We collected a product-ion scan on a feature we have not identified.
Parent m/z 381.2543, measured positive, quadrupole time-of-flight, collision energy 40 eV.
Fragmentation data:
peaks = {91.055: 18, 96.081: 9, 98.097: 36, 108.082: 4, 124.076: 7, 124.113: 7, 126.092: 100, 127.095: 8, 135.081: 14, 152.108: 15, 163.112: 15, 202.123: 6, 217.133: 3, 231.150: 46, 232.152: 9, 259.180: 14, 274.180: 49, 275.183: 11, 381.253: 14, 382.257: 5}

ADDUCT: [M+H]+
FORMULA: C24H32N2O2
SMILES: Cc1ccc(OCCCN2CCC(C(=O)NCc3ccccc3)CC2)cc1C
